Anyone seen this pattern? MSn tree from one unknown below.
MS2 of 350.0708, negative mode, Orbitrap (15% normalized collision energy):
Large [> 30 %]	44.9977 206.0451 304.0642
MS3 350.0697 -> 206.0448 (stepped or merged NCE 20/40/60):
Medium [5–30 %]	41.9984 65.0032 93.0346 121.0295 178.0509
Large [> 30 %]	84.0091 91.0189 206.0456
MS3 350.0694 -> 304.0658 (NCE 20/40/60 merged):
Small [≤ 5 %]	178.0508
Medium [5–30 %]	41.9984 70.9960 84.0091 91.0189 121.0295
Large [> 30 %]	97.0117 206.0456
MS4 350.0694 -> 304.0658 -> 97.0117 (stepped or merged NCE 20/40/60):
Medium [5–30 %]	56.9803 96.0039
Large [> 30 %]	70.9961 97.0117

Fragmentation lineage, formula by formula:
C16H16NO6S- -(C6H8O2S)-> C10H8NO4-
C16H16NO6S- -(CH2O2)-> C15H14NO4S- -(C10H9NO4)-> C5H5S-
adduct	[M+HCOO]-
formula	C15H15NO4S
smiles	Cc1ccsc1C(O)CNC(=O)c1ccc2c(c1)OCO2
